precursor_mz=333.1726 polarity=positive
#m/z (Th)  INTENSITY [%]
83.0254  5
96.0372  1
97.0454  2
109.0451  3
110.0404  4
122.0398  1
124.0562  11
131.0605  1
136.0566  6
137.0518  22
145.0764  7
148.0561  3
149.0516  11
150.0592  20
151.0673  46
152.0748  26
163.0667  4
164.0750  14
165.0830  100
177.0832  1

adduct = [M+H]+
candidate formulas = C19H25ClN2O (-0.7 ppm), C17H21FN4O2 (+1.4 ppm), C11H27Cl2FN6 (-1.5 ppm); 40 CHNOPSFCl formulas within 10 ppm
formula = C17H21FN4O2
fragments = 165.0830 C9H10FN2+; 164.0750 C9H9FN2+; 152.0748 C8H9FN2+; 151.0673 C8H8FN2+; 150.0592 C8H7FN2+; 149.0516 C8H6FN2+; 145.0764 C9H9N2+; 124.0562 C7H7FN+
groups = amide; aniline nitrogen; benzene ring; aryl fluoride
smiles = CCCN1CCN(C(=O)CCc2nc(C)no2)c2cc(F)ccc21
name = 1-(7-fluoro-4-propyl-1,2,3,4-tetrahydroquinoxalin-1-yl)-3-(3-methyl-1,2,4-oxadiazol-5-yl)propan-1-one
instrument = Bruker timsTOF Pro 2
collision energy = 60 eV
ccs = 176.8
